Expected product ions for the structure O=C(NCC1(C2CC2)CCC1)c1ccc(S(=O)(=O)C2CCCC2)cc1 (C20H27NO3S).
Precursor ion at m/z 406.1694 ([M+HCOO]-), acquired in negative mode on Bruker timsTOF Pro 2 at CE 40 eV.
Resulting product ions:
209.0643   100,
360.1618   37,
139.9944   10
Collision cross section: 201.7
